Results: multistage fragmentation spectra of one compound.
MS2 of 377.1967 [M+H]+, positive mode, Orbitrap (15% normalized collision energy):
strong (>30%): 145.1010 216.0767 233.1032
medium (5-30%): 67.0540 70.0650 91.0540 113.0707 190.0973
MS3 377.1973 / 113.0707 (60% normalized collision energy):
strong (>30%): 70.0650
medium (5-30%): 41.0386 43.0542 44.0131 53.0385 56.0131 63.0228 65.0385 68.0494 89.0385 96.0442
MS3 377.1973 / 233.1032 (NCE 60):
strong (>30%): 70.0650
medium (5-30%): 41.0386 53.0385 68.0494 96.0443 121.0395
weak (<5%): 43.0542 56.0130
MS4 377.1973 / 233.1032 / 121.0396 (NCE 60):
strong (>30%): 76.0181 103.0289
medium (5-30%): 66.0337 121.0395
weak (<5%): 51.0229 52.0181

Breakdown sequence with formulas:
C22H25N4O2+, minus C17H16N2O gives C5H9N2O+
C22H25N4O2+, minus C11H12 gives C11H13N4O2+, minus C5H8N2O gives C6H5N2O+
{"formula": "C22H24N4O2", "smiles": "N#Cc1ccc(OC2CCN(C(=O)NC(c3ccccc3)C3CCC3)C2)nc1", "name": "3-[(5-cyanopyridin-2-yl)oxy]-N-[cyclobutyl(phenyl)methyl]pyrrolidine-1-carboxamide"}
